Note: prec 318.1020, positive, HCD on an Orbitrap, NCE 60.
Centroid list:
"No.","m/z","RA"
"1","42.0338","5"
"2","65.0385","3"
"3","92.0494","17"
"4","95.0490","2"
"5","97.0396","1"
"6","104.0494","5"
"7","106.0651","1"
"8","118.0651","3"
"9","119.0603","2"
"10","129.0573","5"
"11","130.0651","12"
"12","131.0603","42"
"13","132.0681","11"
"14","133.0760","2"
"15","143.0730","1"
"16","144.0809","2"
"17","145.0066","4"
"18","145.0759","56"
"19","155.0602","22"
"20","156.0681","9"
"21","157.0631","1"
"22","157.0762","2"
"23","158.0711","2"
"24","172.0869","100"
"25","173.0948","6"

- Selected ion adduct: [M+H]+
- Assigned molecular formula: C14H15N5O2S
- Any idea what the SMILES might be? Cc1cc(NS(=O)(=O)c2cnn(C)c2)n(-c2ccccc2)n1
